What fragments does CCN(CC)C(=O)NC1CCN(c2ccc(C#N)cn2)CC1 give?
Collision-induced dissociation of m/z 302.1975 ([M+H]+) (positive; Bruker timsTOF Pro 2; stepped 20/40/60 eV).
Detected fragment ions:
ion 229.1090: 1.00 (C12H13N4O+); ion 100.0762: 0.41 (C5H10NO+); ion 132.0562: 0.32 (C7H6N3+); ion 186.1032: 0.18 (C11H12N3+); ion 158.0719: 0.11 (C9H8N3+); ion 74.0970: 0.08 (C4H12N+); ion 103.0295: 0.08 (C6H3N2+); ion 72.0448: 0.07 (C3H6NO+); ion 302.1978: 0.04 (C16H24N5O+); ion 184.0877: 0.03 (C11H10N3+)
